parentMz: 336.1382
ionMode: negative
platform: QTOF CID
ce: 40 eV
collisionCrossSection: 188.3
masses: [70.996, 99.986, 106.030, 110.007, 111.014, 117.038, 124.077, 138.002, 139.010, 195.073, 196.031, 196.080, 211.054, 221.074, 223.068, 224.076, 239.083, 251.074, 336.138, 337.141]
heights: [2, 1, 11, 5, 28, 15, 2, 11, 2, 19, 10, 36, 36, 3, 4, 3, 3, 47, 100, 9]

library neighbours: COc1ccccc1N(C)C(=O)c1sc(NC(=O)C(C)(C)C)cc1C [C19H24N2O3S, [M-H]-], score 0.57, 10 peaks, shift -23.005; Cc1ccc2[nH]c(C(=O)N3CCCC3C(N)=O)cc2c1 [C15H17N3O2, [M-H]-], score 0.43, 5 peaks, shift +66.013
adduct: [M-H]-
neutral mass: 337.1460
formula: C16H23N3O3S
fragments: 211.054 C9H11N2O2S-, 196.080 C10H14NOS-, 111.014 C5H5NS-
smiles: Cc1cc(NC(=O)C(C)(C)C)sc1C(=O)N1CCNC(=O)C1C
